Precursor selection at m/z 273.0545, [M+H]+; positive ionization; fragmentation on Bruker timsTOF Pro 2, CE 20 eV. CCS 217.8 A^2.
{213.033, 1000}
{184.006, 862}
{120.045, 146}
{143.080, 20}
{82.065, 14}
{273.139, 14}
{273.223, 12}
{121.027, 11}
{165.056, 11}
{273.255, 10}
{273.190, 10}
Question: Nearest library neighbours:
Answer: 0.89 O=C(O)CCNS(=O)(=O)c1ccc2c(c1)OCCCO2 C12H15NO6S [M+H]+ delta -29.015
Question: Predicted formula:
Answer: C10H12N2O5S
Question: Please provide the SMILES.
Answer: NC(=O)c1ccc(S(=O)(=O)NCCC(=O)O)cc1
